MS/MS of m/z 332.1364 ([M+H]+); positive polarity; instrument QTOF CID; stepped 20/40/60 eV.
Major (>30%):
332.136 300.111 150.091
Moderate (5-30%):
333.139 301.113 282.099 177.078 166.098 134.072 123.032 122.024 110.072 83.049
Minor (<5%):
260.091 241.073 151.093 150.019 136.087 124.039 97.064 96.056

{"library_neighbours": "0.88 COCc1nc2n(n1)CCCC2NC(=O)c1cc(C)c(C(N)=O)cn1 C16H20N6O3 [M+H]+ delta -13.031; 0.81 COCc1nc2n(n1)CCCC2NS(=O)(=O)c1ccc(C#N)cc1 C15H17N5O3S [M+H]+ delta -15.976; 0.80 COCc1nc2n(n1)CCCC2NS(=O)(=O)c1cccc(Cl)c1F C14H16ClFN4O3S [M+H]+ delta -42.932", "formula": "C15H17N5O4", "rdbe": "10", "smiles": "COCc1nc2n(n1)CCCC2NC(=O)c1ccc(C(=O)O)cn1"}
